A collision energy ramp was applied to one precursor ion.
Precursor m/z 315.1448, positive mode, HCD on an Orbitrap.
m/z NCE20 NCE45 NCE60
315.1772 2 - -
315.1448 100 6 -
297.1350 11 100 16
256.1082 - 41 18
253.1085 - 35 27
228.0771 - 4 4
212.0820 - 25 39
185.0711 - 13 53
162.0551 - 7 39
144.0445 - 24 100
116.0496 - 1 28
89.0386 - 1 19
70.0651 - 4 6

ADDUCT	[M+H]+
FORMULA	C16H18N4O3
SMILES	Cc1cc(Nc2ccccc2C(=O)O)nc(N2CCOCC2)n1
